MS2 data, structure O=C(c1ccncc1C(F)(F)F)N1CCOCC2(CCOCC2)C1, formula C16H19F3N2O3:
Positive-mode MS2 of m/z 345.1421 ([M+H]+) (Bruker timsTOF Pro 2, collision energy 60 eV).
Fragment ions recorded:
**s (> 30 %)** 148.0376
**m (5–30 %)** 79.0544	128.0313	131.0247	146.0217	174.0168
**w (≤ 5 %)** 77.0385	79.0416	81.0695	101.0202	103.0298
